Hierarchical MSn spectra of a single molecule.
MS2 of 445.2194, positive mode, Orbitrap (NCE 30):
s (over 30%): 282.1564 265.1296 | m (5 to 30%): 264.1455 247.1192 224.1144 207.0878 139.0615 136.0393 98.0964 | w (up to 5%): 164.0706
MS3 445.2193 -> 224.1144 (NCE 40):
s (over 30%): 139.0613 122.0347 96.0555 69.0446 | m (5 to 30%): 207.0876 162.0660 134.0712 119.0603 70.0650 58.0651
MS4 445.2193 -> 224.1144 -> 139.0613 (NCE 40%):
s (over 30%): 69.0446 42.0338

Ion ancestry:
C21H29N6O5+ -(C12H15NO3)-> C9H14N5O2+ -(C4H7NO)-> C5H7N4O+
1. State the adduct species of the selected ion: [M+H]+
2. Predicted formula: C21H28N6O5
3. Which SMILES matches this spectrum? CCC(NC(=O)Nc1cnn(CC(=O)N2CC(C)OC(C)C2)c1)c1cccc([N+](=O)[O-])c1
